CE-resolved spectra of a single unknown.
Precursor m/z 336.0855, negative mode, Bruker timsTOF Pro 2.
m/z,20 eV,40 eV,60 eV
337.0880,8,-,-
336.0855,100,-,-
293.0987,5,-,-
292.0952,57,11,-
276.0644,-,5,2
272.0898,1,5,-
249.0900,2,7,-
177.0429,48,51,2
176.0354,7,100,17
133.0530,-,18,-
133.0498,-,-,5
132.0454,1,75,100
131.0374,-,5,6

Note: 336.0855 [C17H13F3NO3-] is the top peak at low CE, replaced by 132.0454 [C8H6NO-] once the energy is high.
- Give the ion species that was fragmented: [M-H]-
- So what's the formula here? C17H14F3NO3
- Structure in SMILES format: O=C(OCc1cccc(C(F)(F)F)c1)c1cc2c([nH]c1=O)CCC2
